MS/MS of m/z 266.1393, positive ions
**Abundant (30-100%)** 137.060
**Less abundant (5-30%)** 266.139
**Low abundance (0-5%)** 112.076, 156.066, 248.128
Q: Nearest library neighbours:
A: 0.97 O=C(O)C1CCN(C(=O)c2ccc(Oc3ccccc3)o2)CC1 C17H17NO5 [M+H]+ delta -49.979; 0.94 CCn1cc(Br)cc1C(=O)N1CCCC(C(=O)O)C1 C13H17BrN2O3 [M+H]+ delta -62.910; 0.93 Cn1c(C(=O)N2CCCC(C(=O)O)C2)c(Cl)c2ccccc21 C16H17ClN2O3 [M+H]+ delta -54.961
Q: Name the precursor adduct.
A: [M+H]+
Q: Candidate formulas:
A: C14H19NO4 (+2.3 ppm), C15H15N5 (-2.7 ppm), C7H16FN7O3 (+8.1 ppm); 13 CHNOPSFCl formulas within 10 ppm
Q: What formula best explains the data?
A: C14H19NO4
Q: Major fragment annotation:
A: 137.060 C8H9O2+, 112.076 C6H10NO+
Q: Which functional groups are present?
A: carboxylic acid; amide; piperidine; furan
Q: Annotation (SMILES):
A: c1(C)cc(CC)oc1C(=O)N1CCC(C(=O)O)CC1
Q: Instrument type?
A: Bruker timsTOF Pro 2
Q: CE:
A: 20 eV
Q: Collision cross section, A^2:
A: 160.8
